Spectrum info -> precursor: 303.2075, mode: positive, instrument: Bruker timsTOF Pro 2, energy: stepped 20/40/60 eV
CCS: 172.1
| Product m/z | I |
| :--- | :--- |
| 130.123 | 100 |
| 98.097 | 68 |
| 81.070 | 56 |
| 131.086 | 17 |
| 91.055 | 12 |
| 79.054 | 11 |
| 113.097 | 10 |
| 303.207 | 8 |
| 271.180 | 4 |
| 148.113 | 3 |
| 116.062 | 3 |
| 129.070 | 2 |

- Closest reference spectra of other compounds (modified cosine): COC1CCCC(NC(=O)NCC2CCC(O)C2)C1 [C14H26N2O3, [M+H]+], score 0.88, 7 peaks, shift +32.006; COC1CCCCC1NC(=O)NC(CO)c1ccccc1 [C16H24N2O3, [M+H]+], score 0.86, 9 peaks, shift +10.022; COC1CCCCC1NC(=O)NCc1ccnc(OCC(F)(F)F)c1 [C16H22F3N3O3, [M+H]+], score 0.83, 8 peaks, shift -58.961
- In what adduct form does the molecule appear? [M+H]+
- Formulas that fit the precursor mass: C11H26N8S (+0.4 ppm), C18H26N2O2 (+2.6 ppm), C17H31ClO2 (-3.4 ppm), C13H26F4N2O (+6.9 ppm), C15H30N2O2S (-8.5 ppm); 11 CHNOPSFCl formulas within 10 ppm
- Molecular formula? C18H26N2O2
- Main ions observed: 130.123 C7H16NO+; 98.097 C6H12N+; 81.070 C6H9+
- Putative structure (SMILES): COC1CCCCC1NC(=O)NC1Cc2ccccc2C1C
